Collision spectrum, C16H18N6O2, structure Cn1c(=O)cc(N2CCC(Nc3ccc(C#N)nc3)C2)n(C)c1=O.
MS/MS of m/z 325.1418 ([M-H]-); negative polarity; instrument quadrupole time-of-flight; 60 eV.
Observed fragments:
M/Z	INTENSITY	assignment
118.041	100	C6H4N3-
103.030	21	C6H3N2-
116.025	17	C6H2N3-
91.030	16	C5H3N2-
163.039	16
142.041	6	C8H4N3-
183.067	6
182.061	4
158.073	4	C9H8N3-
117.033	3
132.057	3	C7H6N3-
134.036	3	C6H4N3O-
181.052	2
156.057	2	C9H6N3-
CCS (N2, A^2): 182.3
